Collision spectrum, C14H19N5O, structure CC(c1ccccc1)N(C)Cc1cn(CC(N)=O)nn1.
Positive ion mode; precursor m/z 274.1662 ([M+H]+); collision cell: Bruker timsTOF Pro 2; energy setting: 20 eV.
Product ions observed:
170.105(100) [C6H12N5O+]
105.071(76) [C8H9+]
97.077(35)
83.061(22)
111.057(4)
274.167(4) [C14H20N5O+]
113.072(3)
101.072(2)
CCS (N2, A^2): 166.2
